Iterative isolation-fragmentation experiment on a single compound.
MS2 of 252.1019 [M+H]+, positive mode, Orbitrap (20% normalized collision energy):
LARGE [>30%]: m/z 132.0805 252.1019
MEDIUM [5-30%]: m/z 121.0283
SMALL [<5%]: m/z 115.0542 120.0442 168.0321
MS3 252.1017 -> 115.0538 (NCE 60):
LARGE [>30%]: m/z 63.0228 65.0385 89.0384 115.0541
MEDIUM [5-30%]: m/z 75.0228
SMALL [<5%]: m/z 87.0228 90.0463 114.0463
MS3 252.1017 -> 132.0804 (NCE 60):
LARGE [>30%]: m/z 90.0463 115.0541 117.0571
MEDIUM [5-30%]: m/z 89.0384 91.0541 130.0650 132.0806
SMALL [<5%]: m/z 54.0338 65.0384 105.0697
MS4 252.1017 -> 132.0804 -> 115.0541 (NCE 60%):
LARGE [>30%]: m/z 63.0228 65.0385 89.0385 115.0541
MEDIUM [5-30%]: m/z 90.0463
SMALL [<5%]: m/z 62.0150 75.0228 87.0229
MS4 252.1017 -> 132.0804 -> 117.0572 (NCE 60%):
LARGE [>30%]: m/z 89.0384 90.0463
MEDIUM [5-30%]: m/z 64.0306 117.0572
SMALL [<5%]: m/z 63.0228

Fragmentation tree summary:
C16H14NO2+ -(C7H7NO2)-> C9H7+
C16H14NO2+ -(C7H4O2)-> C9H10N+ -(H3N)-> C9H7+
C16H14NO2+ -(C7H4O2)-> C9H10N+ -(CH3)-> C8H7N+
formula	C16H13NO2
smiles	Oc1ccccc1C1=NC2c3ccccc3CC2O1
